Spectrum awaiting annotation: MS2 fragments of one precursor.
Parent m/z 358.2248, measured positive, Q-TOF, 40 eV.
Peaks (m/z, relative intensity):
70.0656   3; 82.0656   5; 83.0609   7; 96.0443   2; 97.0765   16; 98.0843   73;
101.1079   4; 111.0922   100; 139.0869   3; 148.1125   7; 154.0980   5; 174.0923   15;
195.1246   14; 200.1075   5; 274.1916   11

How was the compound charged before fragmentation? [M+H]+. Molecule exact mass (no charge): 357.2165. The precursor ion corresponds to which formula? C19H28N5O2+. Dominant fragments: 111.0922 C6H11N2+; 98.0843 C5H10N2+; 97.0765 C5H9N2+. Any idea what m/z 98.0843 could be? C5H10N2+. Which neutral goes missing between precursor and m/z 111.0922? C13H17N3O2. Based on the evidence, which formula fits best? C19H27N5O2. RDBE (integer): 9. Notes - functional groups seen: amide; tertiary amine; benzene ring; piperazine. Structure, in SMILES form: Cc1noc(CN2CCN(CC(=O)Nc3ccccc3C(C)C)CC2)n1.
